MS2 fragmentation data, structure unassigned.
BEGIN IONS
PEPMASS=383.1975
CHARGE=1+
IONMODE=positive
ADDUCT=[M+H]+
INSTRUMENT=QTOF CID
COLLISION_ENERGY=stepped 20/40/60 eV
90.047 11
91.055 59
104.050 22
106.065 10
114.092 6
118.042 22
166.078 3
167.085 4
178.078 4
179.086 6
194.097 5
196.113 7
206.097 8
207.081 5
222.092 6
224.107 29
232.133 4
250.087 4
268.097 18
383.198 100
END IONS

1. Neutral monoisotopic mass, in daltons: 382.1893
2. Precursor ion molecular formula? C22H27N2O4+
3. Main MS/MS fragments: 268.097 C16H14NO3+, 224.107 C15H14NO+, 118.042 C8H6O+, 104.050 C7H6N+, 91.055 C7H7+
4. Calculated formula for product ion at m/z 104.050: C7H6N+
5. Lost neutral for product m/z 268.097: C6H13NO
6. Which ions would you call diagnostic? 91.055 = benzyl/tropylium
7. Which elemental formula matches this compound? C22H26N2O4
8. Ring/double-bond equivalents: 11
9. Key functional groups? carboxylic acid, amide, tertiary amine, benzene ring, morpholine
10. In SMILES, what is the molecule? CC1CN(Cc2ccc(C(=O)NC(C(=O)O)c3ccccc3)cc2)CC(C)O1
